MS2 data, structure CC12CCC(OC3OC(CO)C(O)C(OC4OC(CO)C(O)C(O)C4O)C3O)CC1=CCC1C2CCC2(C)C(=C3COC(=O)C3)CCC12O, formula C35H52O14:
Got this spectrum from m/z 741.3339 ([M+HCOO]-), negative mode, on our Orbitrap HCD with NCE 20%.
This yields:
5-30%: m/z 59.014	71.014	89.024	101.024	113.024	119.035	131.035	143.035
above 30% of base peak: m/z 161.045	179.056	221.066	263.076	695.326
